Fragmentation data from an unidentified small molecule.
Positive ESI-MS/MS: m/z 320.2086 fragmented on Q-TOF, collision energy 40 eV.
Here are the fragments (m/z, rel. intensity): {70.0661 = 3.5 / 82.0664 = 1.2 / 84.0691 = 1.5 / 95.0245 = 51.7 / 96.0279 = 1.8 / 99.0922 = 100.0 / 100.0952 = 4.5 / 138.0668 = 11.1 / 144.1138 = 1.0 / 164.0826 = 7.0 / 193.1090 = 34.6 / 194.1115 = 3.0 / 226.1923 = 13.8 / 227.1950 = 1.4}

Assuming [M+H]+, subtracting the adduct gives 320.2086 - 1.0073 = 319.2013 Da for the neutral.
Elemental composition C16H25N5O2 (+1.6 ppm, RDBE 7), picked from 11 formulas within 10 ppm.
MS2 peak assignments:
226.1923 C12H24N3O+, loss of C4H2N2O
193.1090 C9H13N4O+, loss of C7H13NO
164.0826 C8H10N3O+, loss of C8H16N2O
138.0668 C6H8N3O+, loss of C10H18N2O
99.0922 C5H11N2+, loss of C11H15N3O2
95.0245 C4H3N2O+, loss of C12H23N3O
70.0661 C4H8N+, loss of C12H18N4O2
Here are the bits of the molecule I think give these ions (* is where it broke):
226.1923 *N1CCN(CC(=O)NC2CCCCC2)CC1
193.1090 *CN1CCN(C(=O)c2cn[nH]c2)CC1
164.0826 *CCN(CC*)C(=O)c1cn[nH]c1
99.0922 *CN1CCN(*)CC1
The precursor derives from N-cyclohexyl-2-[4-(1H-pyrazole-4-carbonyl)piperazin-1-yl]acetamide (C16H25N5O2), SMILES O=C(CN1CCN(C(=O)c2cn[nH]c2)CC1)NC1CCCCC1.
